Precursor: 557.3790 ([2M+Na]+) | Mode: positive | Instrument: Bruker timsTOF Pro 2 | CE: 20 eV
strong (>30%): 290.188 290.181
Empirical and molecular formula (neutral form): C14H25N3O2.
